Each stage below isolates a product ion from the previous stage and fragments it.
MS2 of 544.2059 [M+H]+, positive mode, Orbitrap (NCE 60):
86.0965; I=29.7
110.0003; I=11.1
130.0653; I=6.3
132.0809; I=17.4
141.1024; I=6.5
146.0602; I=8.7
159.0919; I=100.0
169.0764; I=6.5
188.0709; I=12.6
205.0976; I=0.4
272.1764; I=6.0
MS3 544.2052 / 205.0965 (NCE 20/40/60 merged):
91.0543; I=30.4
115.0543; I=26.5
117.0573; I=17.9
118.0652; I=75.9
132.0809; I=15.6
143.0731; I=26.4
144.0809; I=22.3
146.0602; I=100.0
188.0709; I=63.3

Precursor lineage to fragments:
C23H35N3O10P+, minus C12H22NO8P gives C11H13N2O2+
Give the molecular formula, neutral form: C23H34N3O10P. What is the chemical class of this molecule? Amino acids, peptides, and analogues. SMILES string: CC(C)CC(NP(=O)(O)OC1OC(C)C(O)C(O)C1O)C(=O)NC(Cc1c[nH]c2ccccc12)C(=O)O. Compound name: phosphoramidon.
